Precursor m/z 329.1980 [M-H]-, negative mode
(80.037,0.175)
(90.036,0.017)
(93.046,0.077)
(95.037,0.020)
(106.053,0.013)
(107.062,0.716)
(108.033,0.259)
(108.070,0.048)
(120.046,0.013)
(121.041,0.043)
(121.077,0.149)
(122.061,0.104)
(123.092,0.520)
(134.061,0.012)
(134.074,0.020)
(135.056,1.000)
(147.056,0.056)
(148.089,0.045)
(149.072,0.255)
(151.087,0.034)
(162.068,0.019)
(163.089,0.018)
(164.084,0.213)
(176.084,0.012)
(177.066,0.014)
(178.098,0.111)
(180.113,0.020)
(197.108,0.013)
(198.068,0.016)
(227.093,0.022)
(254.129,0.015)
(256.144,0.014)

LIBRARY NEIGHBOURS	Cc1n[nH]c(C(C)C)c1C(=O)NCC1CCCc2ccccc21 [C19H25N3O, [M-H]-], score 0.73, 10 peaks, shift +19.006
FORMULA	C18H26N4O2
GROUPS	amide, methoxy, pyridine, pyrazole
SMILES	COc1c(C)cnc(CN(C)C(=O)c2c[nH]nc2C(C)(C)C)c1C
INSTRUMENT	Bruker timsTOF Pro 2
COLLISION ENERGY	60 eV
CCS	182.2
